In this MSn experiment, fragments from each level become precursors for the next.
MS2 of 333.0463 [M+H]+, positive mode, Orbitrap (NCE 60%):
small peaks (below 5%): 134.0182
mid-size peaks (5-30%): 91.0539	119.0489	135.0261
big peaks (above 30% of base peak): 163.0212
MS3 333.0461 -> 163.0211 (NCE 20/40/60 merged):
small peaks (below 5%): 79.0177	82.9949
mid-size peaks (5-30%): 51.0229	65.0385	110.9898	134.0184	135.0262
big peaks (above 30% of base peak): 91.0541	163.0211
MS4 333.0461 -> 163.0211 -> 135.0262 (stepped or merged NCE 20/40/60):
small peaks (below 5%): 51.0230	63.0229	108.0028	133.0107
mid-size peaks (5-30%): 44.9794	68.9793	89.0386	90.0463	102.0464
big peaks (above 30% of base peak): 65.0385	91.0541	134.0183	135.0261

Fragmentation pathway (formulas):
C16H14ClN2O2S+ -(C7H7ClN2O)-> C9H7OS+ -(CO)-> C8H7S+
{"formula": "C16H13ClN2O2S", "smiles": "O=C(NCc1cc(-c2ccco2)cs1)Nc1ccccc1Cl"}
